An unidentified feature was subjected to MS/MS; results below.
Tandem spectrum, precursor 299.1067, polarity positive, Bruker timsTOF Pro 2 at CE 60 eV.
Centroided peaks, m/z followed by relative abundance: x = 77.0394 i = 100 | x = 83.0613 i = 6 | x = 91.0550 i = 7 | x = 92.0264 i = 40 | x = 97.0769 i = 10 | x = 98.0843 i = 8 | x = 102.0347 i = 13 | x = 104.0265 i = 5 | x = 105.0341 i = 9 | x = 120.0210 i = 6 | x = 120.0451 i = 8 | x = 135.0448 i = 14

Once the [M+H]+ adduct is accounted for, M = 299.1067 - 1.0073 = 298.0994 Da.
With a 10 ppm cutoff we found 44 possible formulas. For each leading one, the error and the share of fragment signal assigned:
C11H12F2N6O2 +1.5 ppm, 100%
C14H14N6S -2.2 ppm, 100%
C13H18N2O4S +2.3 ppm, 100%
C16H15ClN4 +3.0 ppm, 100%
C14H11FN6O +5.3 ppm, 100%
The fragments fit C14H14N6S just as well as C13H18N2O4S, but the true formula is C13H18N2O4S (+2.3 ppm, RDBE 6).
Proposed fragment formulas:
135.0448 C8H7O2+, loss of C5H12N2O2S
105.0341 C7H5O+, loss of C6H14N2O3S; benzoyl
98.0843 C5H10N2+, loss of C8H9O4S
97.0769 C5H9N2+, loss of C8H10O4S
92.0264 C6H4O+, loss of C7H15N2O3S
91.0550 C7H7+, loss of C6H12N2O4S
77.0394 C6H5+, loss of C7H14N2O4S; phenyl
Substructures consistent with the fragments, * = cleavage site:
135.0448 *c1ccccc1C(=O)OC
105.0341 *C(=O)c1ccccc1*
98.0843 *N1CCN(C)CC1
97.0769 *N1CCN(C)CC1
Output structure COC(=O)c1ccccc1S(=O)(=O)N1CCN(C)CC1, formula C13H18N2O4S.
